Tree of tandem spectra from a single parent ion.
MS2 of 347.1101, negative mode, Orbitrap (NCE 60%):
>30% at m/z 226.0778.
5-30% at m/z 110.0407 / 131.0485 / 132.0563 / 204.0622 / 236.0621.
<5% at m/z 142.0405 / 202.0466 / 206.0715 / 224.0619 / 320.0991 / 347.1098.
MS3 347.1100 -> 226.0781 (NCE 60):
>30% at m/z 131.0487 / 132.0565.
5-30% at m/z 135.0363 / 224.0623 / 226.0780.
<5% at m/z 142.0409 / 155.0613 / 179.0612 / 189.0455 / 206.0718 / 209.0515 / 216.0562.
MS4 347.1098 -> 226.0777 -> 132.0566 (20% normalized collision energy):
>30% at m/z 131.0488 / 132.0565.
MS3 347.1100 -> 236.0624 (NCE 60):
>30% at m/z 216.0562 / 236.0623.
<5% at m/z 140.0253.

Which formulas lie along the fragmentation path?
C20H13F2N4- -(C6H6FN)-> C14H7FN3-
Adduct	[M-H]-
Formula	C20H14F2N4
Smiles	Fc1ccc(Nc2nc3ccccc3nc2Nc2ccc(F)cc2)cc1
